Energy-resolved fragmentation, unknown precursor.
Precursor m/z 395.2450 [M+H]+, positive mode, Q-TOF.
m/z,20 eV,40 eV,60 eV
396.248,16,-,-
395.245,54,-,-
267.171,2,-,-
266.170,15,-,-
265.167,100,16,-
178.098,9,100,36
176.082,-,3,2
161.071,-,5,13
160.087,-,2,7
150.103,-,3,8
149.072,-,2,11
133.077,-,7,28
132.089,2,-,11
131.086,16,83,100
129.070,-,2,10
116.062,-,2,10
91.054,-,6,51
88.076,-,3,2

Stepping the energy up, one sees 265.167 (C13H21N4O2+) lose its lead to 131.086 (C10H11+).
1. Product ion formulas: 265.167 C13H21N4O2+, 178.098 C9H12N3O+, 161.071 C9H9N2O+, 149.072 C8H9N2O+, 133.077 C8H9N2+, 131.086 C10H11+, 116.062 C9H8+, 91.054 C7H7+
2. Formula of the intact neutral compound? C23H30N4O2
3. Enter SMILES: O=C(c1c[nH]nc1C1CCCN(C2CCCc3ccccc32)C1)N1CCOCC1
